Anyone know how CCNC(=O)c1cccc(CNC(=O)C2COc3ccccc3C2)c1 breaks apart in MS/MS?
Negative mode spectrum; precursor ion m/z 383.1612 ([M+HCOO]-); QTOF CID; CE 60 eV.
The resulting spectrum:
117.035 <0.066> [C8H5O-] 119.051 <0.059> [C8H7O-] 133.066 <1.000> [C9H9O-]
147.044 <0.026> [C9H7O2-]
Collision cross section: 194.4
